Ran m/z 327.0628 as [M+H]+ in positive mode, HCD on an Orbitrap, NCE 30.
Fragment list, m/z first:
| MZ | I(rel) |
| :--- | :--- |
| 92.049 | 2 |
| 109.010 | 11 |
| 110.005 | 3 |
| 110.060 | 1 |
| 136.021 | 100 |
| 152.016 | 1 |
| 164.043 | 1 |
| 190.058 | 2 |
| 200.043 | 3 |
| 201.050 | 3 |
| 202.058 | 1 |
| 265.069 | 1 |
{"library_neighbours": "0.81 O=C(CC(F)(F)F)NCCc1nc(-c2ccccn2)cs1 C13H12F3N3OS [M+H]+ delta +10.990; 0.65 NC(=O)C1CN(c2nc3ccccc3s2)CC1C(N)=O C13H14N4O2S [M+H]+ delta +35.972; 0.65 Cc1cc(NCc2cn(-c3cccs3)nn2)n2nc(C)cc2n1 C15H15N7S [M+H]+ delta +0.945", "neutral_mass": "326.0561", "formula": "C12H9F3N6S", "precursor_ion": "C12H10F3N6S+", "smiles": "FC(F)(F)c1ccnc(NCc2cn(-c3cccs3)nn2)n1"}
